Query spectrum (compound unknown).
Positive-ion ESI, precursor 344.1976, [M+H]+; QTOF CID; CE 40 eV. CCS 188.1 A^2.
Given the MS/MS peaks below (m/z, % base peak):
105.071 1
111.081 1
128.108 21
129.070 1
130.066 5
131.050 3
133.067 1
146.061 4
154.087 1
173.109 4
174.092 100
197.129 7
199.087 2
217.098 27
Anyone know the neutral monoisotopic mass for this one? 343.1896
Which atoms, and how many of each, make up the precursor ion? C19H26N3O3+
Main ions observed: 217.098 C12H13N2O2+; 197.129 C10H17N2O2+; 174.092 C11H12NO+; 173.109 C11H13N2+; 146.061 C9H8NO+; 131.050 C9H7O+; 130.066 C9H8N+; 128.108 C7H14NO+
Which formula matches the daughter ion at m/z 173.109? C11H13N2+
For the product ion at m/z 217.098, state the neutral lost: C7H13NO
Formula: C19H25N3O3
Degree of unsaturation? 9
Structural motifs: lactam, urea, benzene ring, pyrrolidine
Best-matching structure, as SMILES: O=C(NCCN1CCc2ccccc2C1=O)N1CCC2(CCOC2)C1
